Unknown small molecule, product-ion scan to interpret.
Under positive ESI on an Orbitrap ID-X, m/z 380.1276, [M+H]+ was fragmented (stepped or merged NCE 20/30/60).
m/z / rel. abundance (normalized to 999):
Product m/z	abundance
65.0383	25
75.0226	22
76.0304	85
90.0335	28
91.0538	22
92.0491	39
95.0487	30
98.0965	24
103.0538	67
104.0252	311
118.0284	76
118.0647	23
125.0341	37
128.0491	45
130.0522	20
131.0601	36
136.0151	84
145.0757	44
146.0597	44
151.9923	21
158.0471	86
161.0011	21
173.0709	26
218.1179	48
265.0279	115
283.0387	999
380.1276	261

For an [M+H]+ ion, the uncharged species has mass 380.1276 - 1.0073 = 379.1203 Da.
Elemental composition C17H21N3O5S (+0.3 ppm, RDBE 9), picked from 63 formulas within 5 ppm.
Product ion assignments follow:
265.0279 C11H9N2O4S+, loss of C6H13NO
218.1179 C13H16NO2+, loss of C4H6N2O3S
146.0597 C9H8NO+, loss of C8H14N2O4S
118.0284 C7H4NO+, loss of C10H18N2O4S
76.0304 C6H4+, loss of C11H18N3O5S
Candidate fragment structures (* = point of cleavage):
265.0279 *C(=O)c1cccc(S(=O)(=O)Nc2cc(C)on2)c1
218.1179 *c1cccc(C(=O)N2CCOCC(C)C2)c1
76.0304 *c1cccc(*)c1
Final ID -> Cc1cc(NS(=O)(=O)c2cccc(C(=O)N3CCOCC(C)C3)c2)no1 | C17H21N3O5S
FYI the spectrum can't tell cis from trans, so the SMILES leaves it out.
